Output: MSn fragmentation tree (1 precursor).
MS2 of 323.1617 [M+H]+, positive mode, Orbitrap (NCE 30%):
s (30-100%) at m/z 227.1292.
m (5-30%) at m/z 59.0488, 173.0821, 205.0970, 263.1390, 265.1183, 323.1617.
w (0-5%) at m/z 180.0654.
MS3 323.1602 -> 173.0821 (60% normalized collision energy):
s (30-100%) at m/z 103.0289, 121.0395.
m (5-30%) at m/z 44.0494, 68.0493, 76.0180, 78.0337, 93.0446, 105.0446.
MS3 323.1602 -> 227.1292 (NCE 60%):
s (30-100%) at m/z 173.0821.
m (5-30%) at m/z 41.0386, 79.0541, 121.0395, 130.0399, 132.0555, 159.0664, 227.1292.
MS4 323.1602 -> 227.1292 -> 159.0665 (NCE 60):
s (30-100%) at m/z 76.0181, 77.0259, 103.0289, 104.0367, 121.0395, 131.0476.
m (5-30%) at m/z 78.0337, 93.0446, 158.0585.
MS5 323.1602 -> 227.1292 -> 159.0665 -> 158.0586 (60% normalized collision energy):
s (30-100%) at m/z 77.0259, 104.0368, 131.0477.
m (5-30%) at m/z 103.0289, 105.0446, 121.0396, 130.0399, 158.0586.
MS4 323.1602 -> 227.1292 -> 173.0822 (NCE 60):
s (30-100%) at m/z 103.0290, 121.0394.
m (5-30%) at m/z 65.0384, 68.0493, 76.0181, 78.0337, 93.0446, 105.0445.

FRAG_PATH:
C17H19N6O+ -(C8H10N2O)-> C9H9N4+
C17H19N6O+ -(C4H4N2O)-> C13H15N4+ -(C5H8)-> C8H7N4+ -(H)-> C8H6N4+
C17H19N6O+ -(C4H4N2O)-> C13H15N4+ -(C4H6)-> C9H9N4+
What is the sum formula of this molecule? C17H18N6O
Proposed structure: c1cnc(OCC2CCCN(c3ncnc4ncccc34)C2)nc1
